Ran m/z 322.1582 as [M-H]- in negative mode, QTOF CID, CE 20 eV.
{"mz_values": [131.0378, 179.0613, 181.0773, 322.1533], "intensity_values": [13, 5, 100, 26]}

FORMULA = C16H22FN3O3
PRECURSOR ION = C16H21FN3O3-
FRAGMENTS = 131.0378 C8H5NO-
SMILES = COCC1(C(N)=O)CCCN1CC(=O)NCc1ccccc1F
NAME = 1-({[(2-fluorophenyl)methyl]carbamoyl}methyl)-2-(methoxymethyl)pyrrolidine-2-carboxamide
